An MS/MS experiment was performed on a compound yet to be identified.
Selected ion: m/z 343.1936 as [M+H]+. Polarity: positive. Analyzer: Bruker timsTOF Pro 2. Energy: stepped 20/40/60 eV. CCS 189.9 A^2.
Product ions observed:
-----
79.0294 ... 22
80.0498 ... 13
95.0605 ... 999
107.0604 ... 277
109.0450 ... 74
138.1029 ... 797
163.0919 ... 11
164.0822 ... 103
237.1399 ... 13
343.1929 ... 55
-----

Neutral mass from [M+H]+: 343.1936 - 1.0073 = 342.1863 Da.
Formula: C19H23FN4O, +2.1 ppm, RDBE 10 (one of 42 candidates at 10 ppm).
Sub-formulas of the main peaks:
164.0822 C8H10N3O+, loss of C11H14FN
138.1029 C7H12N3+, loss of C12H12FNO
109.0450 C7H6F+, loss of C12H18N4O; fluorobenzyl
107.0604 C6H7N2+, loss of C13H17FN2O
95.0605 C5H7N2+, loss of C14H17FN2O
Annotation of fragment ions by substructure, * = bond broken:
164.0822 *C(=O)N(C)CCc1cnccn1
138.1029 *N(C)CCc1cnccn1
109.0450 *C(*)c1cccc(F)c1
107.0604 *CCc1cnccn1
The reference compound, CN(CCc1cnccn1)C(=O)NC1CCC(c2cccc(F)c2)C1, has the formula C19H23FN4O.
